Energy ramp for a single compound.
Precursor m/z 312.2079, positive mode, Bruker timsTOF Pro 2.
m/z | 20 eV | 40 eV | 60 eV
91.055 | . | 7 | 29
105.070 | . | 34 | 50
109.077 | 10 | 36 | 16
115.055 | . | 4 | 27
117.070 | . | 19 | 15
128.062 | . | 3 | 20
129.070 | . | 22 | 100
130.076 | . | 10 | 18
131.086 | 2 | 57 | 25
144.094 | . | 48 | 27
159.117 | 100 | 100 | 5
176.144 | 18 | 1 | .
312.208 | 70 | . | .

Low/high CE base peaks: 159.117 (C12H15+) / 129.070 (C10H9+).
- What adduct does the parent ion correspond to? [M+H]+
- Main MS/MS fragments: 176.144 C12H18N+; 159.117 C12H15+; 144.094 C11H12+; 131.086 C10H11+; 129.070 C10H9+; 128.062 C10H8+; 117.070 C9H9+; 115.055 C9H7+
- Which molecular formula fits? C19H25N3O
- Identify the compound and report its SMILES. Cc1cccc2c1CC(C)(C)N(C(=O)C(C)c1cnn(C)c1)C2
